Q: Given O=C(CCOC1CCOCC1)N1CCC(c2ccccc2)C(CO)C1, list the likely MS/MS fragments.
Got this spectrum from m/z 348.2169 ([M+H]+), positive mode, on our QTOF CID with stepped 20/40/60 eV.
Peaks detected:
70.066:85 91.055:200 105.071:66 129.071:104 145.102:71 174.129:263 192.139:299 204.139:118 246.149:639 264.160:614 276.160:548 348.218:999
